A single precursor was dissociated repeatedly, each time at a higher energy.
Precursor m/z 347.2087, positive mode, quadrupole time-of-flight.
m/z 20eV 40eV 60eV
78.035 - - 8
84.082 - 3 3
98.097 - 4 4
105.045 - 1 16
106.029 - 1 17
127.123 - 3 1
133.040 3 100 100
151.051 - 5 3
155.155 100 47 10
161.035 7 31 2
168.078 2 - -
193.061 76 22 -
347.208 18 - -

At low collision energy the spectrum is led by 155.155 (C9H19N2+); at high energy, 133.040 (C7H5N2O+) takes over.
The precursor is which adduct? [M+H]+
Which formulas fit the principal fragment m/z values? 193.061 C9H9N2O3+, 161.035 C8H5N2O2+, 155.155 C9H19N2+, 133.040 C7H5N2O+, 106.029 C6H4NO+, 105.045 C6H5N2+
Predicted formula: C18H26N4O3
What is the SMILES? c1ccc(NC(=O)N2C3CCC2CN(CC)CC3)nc1CC(=O)OC
